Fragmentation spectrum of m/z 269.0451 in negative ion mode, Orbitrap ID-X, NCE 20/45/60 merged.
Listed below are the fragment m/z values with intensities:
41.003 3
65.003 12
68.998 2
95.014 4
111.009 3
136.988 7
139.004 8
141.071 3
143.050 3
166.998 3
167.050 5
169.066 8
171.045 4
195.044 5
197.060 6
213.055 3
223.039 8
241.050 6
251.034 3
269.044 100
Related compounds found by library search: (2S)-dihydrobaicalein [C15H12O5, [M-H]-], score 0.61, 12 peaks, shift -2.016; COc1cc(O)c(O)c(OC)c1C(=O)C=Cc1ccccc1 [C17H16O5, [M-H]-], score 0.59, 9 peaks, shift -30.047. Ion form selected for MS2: [M-H]-. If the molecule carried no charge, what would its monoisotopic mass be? 270.0528. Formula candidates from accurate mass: C7H14N2O7S (+0.8 ppm), C15H10O5 (-1.7 ppm), C8H13ClF2N4S (+2.3 ppm), C7H12ClFN4O4 (-2.7 ppm); 20 CHNOPSFCl formulas within 5 ppm. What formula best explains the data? C15H10O5. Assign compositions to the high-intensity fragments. 251.034 C15H7O4-, 241.050 C14H9O4-, 223.039 C14H7O3-. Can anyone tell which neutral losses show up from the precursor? H2O (water) to 251.034, CO (carbon monoxide) to 241.050. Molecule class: Flavones. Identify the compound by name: Norwogonin. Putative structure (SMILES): O=c1cc(-c2ccccc2)oc2c(O)c(O)cc(O)c12. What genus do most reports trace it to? Scutellaria.
